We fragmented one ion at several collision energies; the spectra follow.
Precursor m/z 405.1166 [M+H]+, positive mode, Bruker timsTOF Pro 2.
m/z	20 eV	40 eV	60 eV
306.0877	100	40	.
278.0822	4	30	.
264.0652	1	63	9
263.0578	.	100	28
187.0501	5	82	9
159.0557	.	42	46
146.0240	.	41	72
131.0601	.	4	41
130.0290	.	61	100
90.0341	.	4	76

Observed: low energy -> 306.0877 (C17H12N3O3+) base peak; high energy -> 130.0290 (C8H4NO+) base peak.
formula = C19H15F3N4O3
smiles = Cn1nc(C(=O)Nc2ccccc2C(=O)NCC(F)(F)F)c2ccccc2c1=O
